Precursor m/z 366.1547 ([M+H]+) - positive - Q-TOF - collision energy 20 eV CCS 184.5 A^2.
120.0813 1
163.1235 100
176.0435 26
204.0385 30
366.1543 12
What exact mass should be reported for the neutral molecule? 365.1463. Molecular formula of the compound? C17H18F3N5O. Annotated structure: O=C(CNc1nccc(C(F)(F)F)n1)N1CCN(c2ccccc2)CC1.
